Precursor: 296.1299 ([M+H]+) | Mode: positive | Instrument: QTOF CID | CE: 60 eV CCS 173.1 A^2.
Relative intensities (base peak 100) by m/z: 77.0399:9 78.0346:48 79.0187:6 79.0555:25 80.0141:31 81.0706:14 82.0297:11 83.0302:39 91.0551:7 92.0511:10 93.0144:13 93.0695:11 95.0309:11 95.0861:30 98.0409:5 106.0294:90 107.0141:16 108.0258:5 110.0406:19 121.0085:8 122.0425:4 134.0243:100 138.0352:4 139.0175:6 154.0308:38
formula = C15H18FNO4
name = 5-(2-cyclohexyl-2-hydroxyacetamido)-2-fluorobenzoic acid
smiles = O=C(O)c1cc(NC(=O)C(O)C2CCCCC2)ccc1F
